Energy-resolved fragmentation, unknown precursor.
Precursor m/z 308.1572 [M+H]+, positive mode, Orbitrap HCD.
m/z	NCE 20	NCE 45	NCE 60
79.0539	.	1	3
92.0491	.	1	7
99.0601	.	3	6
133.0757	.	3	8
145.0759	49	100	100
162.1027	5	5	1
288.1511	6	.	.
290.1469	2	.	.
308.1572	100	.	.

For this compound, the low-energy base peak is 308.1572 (C16H20F2N3O+) and the high-energy base peak is 145.0759 (C9H9N2+).
Write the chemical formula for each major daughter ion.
145.0759 C9H9N2+
Give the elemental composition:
C16H19F2N3O
Structure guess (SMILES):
O=C(NCCc1nc2ccccc2[nH]1)C1CCCC(F)(F)C1
